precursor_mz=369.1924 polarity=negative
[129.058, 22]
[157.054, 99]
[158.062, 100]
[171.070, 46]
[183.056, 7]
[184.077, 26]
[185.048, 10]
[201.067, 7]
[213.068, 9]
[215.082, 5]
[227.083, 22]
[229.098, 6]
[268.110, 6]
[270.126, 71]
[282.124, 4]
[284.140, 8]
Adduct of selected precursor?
[M-H]-
Q: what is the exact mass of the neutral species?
370.2005
Which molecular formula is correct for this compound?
C20H26N4O3
Predicted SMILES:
Cc1cccc2c(O)c(C(=O)N3CCN(CC(=O)NC(C)C)CC3)cnc12
MS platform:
Bruker timsTOF Pro 2
Energy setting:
60 eV
Collision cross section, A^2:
197.3
